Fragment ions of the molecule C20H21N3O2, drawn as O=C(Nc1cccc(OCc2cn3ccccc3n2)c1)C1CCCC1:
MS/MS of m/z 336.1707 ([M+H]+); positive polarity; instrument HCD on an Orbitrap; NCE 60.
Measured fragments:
105.0444:219
131.0601:1000 (C8H7N2+)
132.0679:122 (C8H8N2+)
148.0517:32 (C9H8O2+)
158.0712:74
